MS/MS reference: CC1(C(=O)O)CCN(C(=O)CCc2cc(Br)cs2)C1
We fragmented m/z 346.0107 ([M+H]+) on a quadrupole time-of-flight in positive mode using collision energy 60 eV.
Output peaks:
|MZ|RelativeIntensity|label|
|-----|-----|-----|
|67.0548|0.031|C5H7+|
|69.9868|0.026||
|82.0653|0.135|C5H8N+|
|84.0808|1.000|C5H10N+|
|94.9956|0.023|C5H3S+|
|96.0034|0.251|C5H4S+|
|110.0189|0.091|C6H6S+|
|112.0772|0.086|C6H10NO+|
|174.9220|0.835|C5H4BrS+|
